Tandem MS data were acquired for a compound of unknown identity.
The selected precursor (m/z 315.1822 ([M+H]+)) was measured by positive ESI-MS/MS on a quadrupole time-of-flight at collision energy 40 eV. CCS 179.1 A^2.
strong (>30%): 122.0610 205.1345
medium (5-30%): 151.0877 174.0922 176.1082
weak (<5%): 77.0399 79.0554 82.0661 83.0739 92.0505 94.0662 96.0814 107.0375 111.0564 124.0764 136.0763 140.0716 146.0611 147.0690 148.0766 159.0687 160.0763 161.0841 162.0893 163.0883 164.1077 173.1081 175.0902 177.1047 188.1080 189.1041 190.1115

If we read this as [M+H]+, the neutral should be 315.1822 - 1.0073 = 314.1749 Da.
With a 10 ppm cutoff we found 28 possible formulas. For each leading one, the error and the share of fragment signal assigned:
C10H22N10S -0.1 ppm, 97%
C17H22N4O2 +2.1 ppm, 99%
C10H19FN10O +7.0 ppm, 98%
Top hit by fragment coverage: C17H22N4O2 [+2.1 ppm, RDBE 9]
Peak-by-peak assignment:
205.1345 C12H17N2O+, loss of C5H6N2O
176.1082 C11H14NO+, loss of C6H9N3O
174.0922 C11H12NO+, loss of C6H11N3O
151.0877 C8H11N2O+, loss of C9H12N2O
122.0610 C7H8NO+, loss of C10H15N3O
So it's COc1cccc(CN2CCC(Oc3ncc(C)cn3)CC2)n1, which fits C17H22N4O2.
